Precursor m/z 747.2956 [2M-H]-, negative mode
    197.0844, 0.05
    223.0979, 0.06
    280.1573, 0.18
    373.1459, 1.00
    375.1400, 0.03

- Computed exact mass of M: 374.1525
- Provide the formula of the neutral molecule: C17H22N6O2S
- Assign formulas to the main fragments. 280.1573 C16H18N5-
- Substructures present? sulfonamide, benzene ring, piperidine, pyrazole, pyrimidine
- 2D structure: CNS(=O)(=O)NC1CCN(c2nc3cc(C)nn3c3ccccc23)CC1
- MS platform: Bruker timsTOF Pro 2
- CE: 20/40/60 eV combined
